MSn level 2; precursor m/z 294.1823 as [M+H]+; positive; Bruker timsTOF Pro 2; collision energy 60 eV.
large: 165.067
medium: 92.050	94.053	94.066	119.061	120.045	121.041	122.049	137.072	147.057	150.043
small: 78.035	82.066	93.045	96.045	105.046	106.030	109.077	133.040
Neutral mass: 293.1739
What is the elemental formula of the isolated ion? C15H24N3O3+
Which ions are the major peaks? 165.067 C8H9N2O2+; 150.043 C7H6N2O2+; 137.072 C7H9N2O+; 122.049 C6H6N2O+; 121.041 C6H5N2O+; 119.061 C7H7N2+; 94.066 C6H8N+; 92.050 C6H6N+
Which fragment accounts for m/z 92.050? C6H6N+
Seeing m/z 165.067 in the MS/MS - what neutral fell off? C7H15NO
Anyone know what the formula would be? C15H23N3O3
rdbe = 6
Substructure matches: urea; pyridine
Structural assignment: CCN(CC1CCCO1)C(=O)Nc1cn(C)c(=O)cc1C
Name: 1-(1,4-dimethyl-6-oxo-1,6-dihydropyridin-3-yl)-3-ethyl-3-[(oxolan-2-yl)methyl]urea
